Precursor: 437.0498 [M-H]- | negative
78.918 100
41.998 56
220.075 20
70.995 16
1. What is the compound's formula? C22H19BrN2O3
2. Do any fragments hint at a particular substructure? 41.998 = cyanate
3. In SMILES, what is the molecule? COc1ccc(C(CNC(=O)c2ccc(Br)o2)c2c[nH]c3ccccc23)cc1
4. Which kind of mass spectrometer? Orbitrap ID-X
5. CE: 60% (normalized)
